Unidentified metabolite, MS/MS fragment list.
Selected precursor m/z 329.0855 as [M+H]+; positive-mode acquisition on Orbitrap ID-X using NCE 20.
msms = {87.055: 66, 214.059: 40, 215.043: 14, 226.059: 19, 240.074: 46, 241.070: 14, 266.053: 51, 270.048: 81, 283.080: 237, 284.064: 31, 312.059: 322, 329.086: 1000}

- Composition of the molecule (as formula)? C13H11F3N4O3
- Annotated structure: NC(=O)CC(Nc1nc(C(F)(F)F)nc2ccccc12)C(=O)O
